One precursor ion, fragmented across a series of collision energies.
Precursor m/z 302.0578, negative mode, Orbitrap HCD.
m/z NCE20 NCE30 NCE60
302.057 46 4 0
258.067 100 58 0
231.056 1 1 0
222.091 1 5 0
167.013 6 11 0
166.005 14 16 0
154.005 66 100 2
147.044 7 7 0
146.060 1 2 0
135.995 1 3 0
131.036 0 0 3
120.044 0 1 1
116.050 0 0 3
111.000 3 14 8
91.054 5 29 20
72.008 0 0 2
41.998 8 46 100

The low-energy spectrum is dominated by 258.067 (C15H13ClNO-), the high-energy spectrum by 41.998 (CNO-).
adduct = [M-H]-
fragments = 258.067 C15H13ClNO-; 166.005 C8H5ClNO-; 154.005 C7H5ClNO-; 111.000 C6H4Cl-; 91.054 C7H7-; 41.998 CNO-
formula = C16H14ClNO3
class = Carboxylic acids and derivatives / Amino acids, peptides, and analogues
smiles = O=C(NC(Cc1ccccc1)C(=O)O)c1ccc(Cl)cc1
name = 2-[(4-chlorophenyl)formamido]-3-phenylpropanoic acid
